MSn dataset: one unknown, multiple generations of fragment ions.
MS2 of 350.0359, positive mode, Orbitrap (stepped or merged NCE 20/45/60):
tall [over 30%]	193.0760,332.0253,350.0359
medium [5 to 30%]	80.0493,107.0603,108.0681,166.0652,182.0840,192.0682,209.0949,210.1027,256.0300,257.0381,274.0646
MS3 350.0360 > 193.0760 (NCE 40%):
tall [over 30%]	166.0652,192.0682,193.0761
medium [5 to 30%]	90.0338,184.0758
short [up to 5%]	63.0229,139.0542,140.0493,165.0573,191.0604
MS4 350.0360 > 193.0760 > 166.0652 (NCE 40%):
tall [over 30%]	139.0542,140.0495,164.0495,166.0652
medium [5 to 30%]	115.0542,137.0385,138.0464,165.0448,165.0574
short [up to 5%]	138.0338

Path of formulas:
C15H13ClN3O3S+ -(C2H4ClNO3S)-> C13H9N2+ -(CHN)-> C12H8N+
Adduct: [M+H]+
Formula: C15H12ClN3O3S
Smiles: O=C(CCl)Nc1cccc(NC2=NS(=O)(=O)c3ccccc32)c1
